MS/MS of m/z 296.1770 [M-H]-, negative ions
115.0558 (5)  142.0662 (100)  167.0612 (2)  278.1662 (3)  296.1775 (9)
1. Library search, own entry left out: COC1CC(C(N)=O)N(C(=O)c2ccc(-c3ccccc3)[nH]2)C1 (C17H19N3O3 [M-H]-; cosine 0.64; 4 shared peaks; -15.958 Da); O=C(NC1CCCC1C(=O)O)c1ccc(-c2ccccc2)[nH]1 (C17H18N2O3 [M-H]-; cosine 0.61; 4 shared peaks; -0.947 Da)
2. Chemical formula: C18H23N3O
3. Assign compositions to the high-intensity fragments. 278.1662 C18H20N3-; 142.0662 C10H8N-
4. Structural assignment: CC1CCN(C(=O)c2ccc(-c3ccccc3)[nH]2)C(CN)C1
5. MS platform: Bruker timsTOF Pro 2
6. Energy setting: 40 eV
7. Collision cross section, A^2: 182.1
